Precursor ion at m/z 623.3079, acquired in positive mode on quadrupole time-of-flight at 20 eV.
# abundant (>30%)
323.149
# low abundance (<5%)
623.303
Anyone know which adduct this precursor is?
[2M+Na]+
Write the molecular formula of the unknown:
C16H20N4O2
Annotate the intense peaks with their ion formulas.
323.149 C16H20N4NaO2+
